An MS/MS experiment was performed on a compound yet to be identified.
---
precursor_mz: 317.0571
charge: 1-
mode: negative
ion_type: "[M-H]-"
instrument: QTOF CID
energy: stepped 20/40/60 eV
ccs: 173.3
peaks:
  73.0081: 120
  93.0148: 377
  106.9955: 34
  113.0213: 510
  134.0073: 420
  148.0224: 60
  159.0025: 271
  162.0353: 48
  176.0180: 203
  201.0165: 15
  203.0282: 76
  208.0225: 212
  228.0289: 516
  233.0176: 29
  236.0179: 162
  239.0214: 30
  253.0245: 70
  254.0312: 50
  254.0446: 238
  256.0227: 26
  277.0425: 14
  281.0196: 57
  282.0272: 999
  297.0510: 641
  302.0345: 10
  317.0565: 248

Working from [M-H]-: M = 317.0571 + 1.0073 = 318.0644 Da.
Note: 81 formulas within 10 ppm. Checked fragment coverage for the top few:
C10H11F5N2O4 +1.5 ppm, 95%
C16H12F2N2OS +1.7 ppm, 99%
C13H13F3N2O2S -1.9 ppm, 83%
C13H10F4N2O3 +5.1 ppm, 77%
Formula C16H12F2N2OS matches the most product ion signal (+1.7 ppm, 11 rings plus double bonds).
Can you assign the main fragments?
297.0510 C16H10FN2OS-, loss of hydrogen fluoride (FH)
282.0272 C15H7FN2OS-, loss of CH4F
134.0073 C7H4NS-, loss of C9H7F2NO
113.0213 C6H3F2-, loss of C10H8N2OS
93.0148 C6H2F-, loss of C10H9FN2OS
Substructures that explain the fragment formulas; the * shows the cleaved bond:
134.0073 *c1ccc2ncsc2c1
113.0213 *c1cccc(F)c1F
Which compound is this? N-[1-(2,3-difluorophenyl)ethyl]-1,3-benzothiazole-6-carboxamide, C16H12F2N2OS, SMILES CC(NC(=O)c1ccc2ncsc2c1)c1cccc(F)c1F.
